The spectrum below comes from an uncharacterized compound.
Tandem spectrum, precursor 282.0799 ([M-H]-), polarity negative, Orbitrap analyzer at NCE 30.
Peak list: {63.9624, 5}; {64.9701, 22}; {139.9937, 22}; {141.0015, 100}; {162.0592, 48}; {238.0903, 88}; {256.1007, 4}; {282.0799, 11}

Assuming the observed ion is [M-H]-, M is 282.0799 + 1.0073 = 283.0872 Da.
5 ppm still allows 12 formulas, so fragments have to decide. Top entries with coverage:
C6H12ClF2N9 -0.2 ppm, 17%
C8H18ClN5O2S +0.7 ppm, 68%
C7H18N5O3PS +1.3 ppm, 68%
C13H17NO4S -2.3 ppm, 99%
C11H11F2N5O2 -3.2 ppm, 47%
Most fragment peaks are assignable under C13H17NO4S, so it is kept (-2.3 ppm, RDBE 6).
Breaking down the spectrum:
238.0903 C12H16NO2S-, loss of carbon dioxide (CO2)
162.0592 C6H12NO2S-, loss of C7H4O2
141.0015 C6H5O2S-, loss of C7H11NO2
139.9937 C6H4O2S-, loss of C7H12NO2
64.9701 HO2S-, loss of C13H15NO2
Assign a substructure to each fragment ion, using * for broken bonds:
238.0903 *c1ccc(S(=O)(=O)N2CCCC(C)C2)cc1
162.0592 *S(=O)(=O)N1CCCC(C)C1
141.0015 *c1ccc(S(*)(=O)=O)cc1
139.9937 *c1ccc(S(*)(=O)=O)cc1
Structure: CC1CCCN(S(=O)(=O)c2ccc(C(=O)O)cc2)C1 (C13H17NO4S).
The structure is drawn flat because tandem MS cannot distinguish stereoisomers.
